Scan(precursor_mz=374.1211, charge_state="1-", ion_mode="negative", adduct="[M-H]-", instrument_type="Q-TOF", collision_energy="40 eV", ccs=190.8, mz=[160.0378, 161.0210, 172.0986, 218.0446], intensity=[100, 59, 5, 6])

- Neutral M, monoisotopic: 375.1294
- Give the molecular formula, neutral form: C17H20F3NO5
- Index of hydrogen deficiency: 7
- Notes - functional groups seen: carboxylic acid, amide, benzene ring, trifluoromethyl
- Structure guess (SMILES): O=C(COc1ccccc1C(F)(F)F)NCC(C(=O)O)C1CCOCC1
